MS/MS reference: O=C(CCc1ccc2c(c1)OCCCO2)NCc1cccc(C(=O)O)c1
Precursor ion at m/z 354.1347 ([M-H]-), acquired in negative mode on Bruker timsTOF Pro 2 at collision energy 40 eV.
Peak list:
121.029 ... 75 = C7H5O2-
135.045 ... 100 = C8H7O2-
147.045 ... 6 = C9H7O2-
148.077 ... 40 = C9H10NO-
254.120 ... 21 = C16H16NO2-
269.107 ... 16 = C16H15NO3-
282.114 ... 26 = C17H16NO3-
286.099 ... 7
Ion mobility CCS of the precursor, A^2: 184.2
